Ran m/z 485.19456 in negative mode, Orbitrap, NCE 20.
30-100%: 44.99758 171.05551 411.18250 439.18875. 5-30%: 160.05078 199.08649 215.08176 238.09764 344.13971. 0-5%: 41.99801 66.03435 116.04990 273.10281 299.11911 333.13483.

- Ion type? [M+HCOO]-
- Possible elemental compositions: C22H33O7P (-0.1 ppm), C25H24N6O2 (+0.6 ppm), C15H31ClFN8O2P (-3.8 ppm), C21H32N2O6S (-4.0 ppm), C17H28F4N6OS (-4.1 ppm); 81 CHNOPSFCl formulas within 5 ppm
- Molecular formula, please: C25H24N6O2
- Candidate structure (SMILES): COc1ccc2[nH]cc(CCNC(=O)c3nnn(Cc4ccccc4)c3-n3cccc3)c2c1
